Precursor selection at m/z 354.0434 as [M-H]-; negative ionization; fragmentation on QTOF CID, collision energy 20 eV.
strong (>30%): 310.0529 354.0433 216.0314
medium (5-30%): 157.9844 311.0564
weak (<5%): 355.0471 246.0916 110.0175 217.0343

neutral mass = 355.0501
precursor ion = C13H12F4NO4S-
fragments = 310.0529 C12H12F4NO2S-, 216.0314 C6H9F3NO2S-, 157.9844 C6H3FO2S-
neutral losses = CO2 (carbon dioxide) to 310.0529
formula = C13H13F4NO4S
rdbe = 6
groups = carboxylic acid, sulfonamide, benzene ring, piperidine, trifluoromethyl, aryl fluoride
name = 4-fluoro-3-{[3-(trifluoromethyl)piperidin-1-yl]sulfonyl}benzoic acid
smiles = O=C(O)c1ccc(F)c(S(=O)(=O)N2CCCC(C(F)(F)F)C2)c1
